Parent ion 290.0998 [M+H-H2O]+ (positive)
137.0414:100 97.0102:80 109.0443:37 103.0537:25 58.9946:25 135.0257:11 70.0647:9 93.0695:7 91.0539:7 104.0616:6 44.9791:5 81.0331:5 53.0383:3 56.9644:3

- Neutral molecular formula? C16H18FNO2S
- Fragmentation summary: 137.0414 C8H9S+; 135.0257 C8H7S+; 109.0443 C7H6F+; 103.0537 C8H7+; 97.0102 C5H5S+
- Are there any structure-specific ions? 109.0443 = fluorobenzyl, 91.0539 = benzyl/tropylium
- Identify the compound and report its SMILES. CC(O)(CNC(=O)Cc1ccc(F)cc1)Cc1ccsc1
- MS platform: Orbitrap ID-X
- Collision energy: 60% (normalized)
